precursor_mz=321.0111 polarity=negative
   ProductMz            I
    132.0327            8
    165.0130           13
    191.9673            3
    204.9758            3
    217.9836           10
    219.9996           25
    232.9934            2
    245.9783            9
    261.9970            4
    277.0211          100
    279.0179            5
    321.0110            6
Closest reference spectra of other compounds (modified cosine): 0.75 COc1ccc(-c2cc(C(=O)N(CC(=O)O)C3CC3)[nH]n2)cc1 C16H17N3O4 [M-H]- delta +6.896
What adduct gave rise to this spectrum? [M-H]-
Molecular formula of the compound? C14H11ClN2O3S
Q: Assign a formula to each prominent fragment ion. 277.0211 C13H10ClN2OS-, 219.9996 C11H7ClNS-, 165.0130 C7H5N2OS-
Translate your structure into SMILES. CNC(=O)c1cnc(C=Cc2ccc(C(=O)O)cc2Cl)s1
What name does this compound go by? 3-chloro-4-{2-[5-(methylcarbamoyl)-1,3-thiazol-2-yl]ethenyl}benzoic acid
Which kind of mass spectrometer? Bruker timsTOF Pro 2
Collision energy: 20/40/60 eV combined
CCS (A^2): 184.5
